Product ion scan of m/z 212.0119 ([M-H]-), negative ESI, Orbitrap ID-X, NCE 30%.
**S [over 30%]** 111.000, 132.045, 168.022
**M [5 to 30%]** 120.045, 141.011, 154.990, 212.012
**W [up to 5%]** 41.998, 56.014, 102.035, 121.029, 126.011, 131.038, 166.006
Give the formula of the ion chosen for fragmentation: C9H7ClNO3-. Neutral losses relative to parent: CO2 (carbon dioxide) to 168.022. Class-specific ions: 41.998 = cyanate. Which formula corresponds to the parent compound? C9H8ClNO3. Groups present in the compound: carboxylic acid; amide; benzene ring; aryl chloride. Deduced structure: O=C(O)CNC(=O)c1cccc(Cl)c1.
